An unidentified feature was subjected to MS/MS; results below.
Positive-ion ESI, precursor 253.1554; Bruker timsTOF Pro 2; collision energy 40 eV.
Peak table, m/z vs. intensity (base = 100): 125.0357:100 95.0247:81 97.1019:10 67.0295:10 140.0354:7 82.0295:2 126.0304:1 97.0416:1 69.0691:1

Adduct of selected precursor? [M+H]+
Provide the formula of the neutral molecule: C13H20N2O3
Give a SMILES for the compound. COCc1nocc1C(=O)NC1CCC(C)CC1
Identity: 3-(methoxymethyl)-N-[(1r,4r)-4-methylcyclohexyl]-1,2-oxazole-4-carboxamide
